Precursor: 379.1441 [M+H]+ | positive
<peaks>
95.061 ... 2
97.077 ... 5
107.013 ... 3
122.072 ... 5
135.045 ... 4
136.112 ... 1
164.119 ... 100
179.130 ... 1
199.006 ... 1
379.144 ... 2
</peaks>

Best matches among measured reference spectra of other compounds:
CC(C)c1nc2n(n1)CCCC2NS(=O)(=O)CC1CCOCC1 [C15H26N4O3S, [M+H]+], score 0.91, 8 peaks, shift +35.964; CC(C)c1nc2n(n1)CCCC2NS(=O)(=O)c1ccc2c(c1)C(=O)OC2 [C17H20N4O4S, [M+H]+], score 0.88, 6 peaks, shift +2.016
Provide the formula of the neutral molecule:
C17H22N4O4S
Molecular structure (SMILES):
CC(C)c1nc2n(n1)CCCC2NS(=O)(=O)c1cccc2c1OCCO2
Instrument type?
Bruker timsTOF Pro 2
Which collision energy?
40 eV
CCS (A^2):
186.6
